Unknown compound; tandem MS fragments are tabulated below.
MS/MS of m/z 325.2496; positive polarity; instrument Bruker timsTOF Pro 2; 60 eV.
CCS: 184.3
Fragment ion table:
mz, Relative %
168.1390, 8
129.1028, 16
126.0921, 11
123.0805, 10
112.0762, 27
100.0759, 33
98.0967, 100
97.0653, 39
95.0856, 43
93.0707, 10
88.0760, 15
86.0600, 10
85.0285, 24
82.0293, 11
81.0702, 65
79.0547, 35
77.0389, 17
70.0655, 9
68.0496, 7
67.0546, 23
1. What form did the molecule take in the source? [M+H]+
2. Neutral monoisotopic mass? 324.2413
3. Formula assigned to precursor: C18H33N2O3+
4. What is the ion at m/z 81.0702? C6H9+
5. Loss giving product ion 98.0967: C12H21NO3
6. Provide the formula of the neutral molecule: C18H32N2O3
7. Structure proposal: CCC1CN(C(=O)CCC2CCCCO2)CC1N1CCOCC1
